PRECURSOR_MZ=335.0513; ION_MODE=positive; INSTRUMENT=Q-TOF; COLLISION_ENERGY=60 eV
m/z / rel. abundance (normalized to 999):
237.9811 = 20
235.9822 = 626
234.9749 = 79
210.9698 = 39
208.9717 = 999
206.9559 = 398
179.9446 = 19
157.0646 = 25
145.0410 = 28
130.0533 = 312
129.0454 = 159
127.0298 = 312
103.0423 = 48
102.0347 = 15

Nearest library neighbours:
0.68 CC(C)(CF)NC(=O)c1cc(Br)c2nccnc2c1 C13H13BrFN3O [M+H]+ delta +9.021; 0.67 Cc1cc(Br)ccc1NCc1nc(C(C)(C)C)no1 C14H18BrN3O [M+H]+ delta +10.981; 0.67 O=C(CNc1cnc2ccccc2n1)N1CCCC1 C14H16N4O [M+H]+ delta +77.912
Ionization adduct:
[M+H]+
Q: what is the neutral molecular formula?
C14H15BrN4O
Degree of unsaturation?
9
Proposed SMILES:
N(CC(=O)NCC1CC1)c1ncc(Br)c2cccnc12
